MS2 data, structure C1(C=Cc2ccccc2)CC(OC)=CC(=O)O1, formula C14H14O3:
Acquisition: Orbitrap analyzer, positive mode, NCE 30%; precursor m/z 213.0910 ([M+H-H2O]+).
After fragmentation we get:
intense, > 30 % | 153.0695 [C12H9+] 213.0907 [C14H13O2+] 170.0724 [C12H10O+] 181.0644 [C13H9O+] 185.0957 [C13H13O+]
moderate, 5–30 % | 198.0673 [C13H10O2+] 55.0175 [C3H3O+]
